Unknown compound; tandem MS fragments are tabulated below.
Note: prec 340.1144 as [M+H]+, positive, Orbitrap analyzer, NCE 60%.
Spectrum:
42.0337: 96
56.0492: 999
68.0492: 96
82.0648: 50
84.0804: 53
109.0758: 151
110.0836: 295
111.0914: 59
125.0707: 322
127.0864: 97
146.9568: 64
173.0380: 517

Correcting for [M+H]+, the parent compound comes out at 340.1144 - 1.0073 = 339.1071 Da.
Elemental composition C15H21N3O2S2 (-1.2 ppm, RDBE 7), picked from 35 formulas within 5 ppm.
Which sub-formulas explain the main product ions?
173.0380 C6H9N2O2S+, loss of C9H13NS
111.0914 C6H11N2+, loss of C9H11NO2S2
110.0836 C6H10N2+, loss of C9H12NO2S2
109.0758 C6H9N2+, loss of C9H13NO2S2
68.0492 C4H6N+, loss of C11H16N2O2S2
56.0492 C3H6N+, loss of C12H16N2O2S2
42.0337 C2H4N+, loss of C13H18N2O2S2
Q: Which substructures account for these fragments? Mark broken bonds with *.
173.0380 *S(=O)(=O)c1c(C)nn(C)c1C
111.0914 *c1c(C)nn(C)c1C
110.0836 *c1c(C)nn(C)c1C
109.0758 *c1c(C)nn(C)c1C
What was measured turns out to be Cc1nn(C)c(C)c1S(=O)(=O)N1CCC(c2ccsc2)CC1, i.e. C15H21N3O2S2.
